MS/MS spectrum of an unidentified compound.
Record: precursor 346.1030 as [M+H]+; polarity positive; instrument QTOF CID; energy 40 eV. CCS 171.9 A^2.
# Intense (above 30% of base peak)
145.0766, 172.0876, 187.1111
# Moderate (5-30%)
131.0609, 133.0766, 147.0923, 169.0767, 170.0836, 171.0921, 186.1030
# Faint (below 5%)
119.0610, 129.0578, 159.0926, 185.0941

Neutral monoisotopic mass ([M+H]+): 346.1030 - 1.0073 = 345.0957 Da
Got 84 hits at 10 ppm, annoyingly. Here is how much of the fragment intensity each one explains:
C10H16FN9S2 +0.9 ppm, 100%
C16H15N3O6 -1.0 ppm, 100%
C17H16FN3O2S +2.9 ppm, 100%
While C17H16FN3O2S and C16H15N3O6 explain an equal share of the peaks, the assignment goes to C17H16FN3O2S (+2.9 ppm, RDBE 11).
Explaining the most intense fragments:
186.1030 C11H12N3+, loss of C6H5FO2S
171.0921 C11H11N2+, loss of C6H6FNO2S
170.0836 C11H10N2+, loss of C6H7FNO2S
Give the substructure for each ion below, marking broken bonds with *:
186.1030 *Nc1ccccc1-n1nc(C)cc1C
171.0921 *c1ccccc1-n1nc(C)cc1C
170.0836 *c1ccccc1-n1nc(C)cc1C
The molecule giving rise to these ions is Cc1cc(C)n(-c2ccccc2NS(=O)(=O)c2cccc(F)c2)n1 (C17H16FN3O2S).
